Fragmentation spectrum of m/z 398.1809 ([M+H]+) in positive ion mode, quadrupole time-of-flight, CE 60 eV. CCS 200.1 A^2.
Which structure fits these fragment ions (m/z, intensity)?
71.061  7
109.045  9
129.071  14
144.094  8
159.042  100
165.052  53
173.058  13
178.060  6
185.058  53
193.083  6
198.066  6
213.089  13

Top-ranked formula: C18H22F3N5O2. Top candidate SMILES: c1(C(F)(F)F)ccc(C2CCN(C(=O)NCc3nc(N(C)C)no3)CC2)cc1.
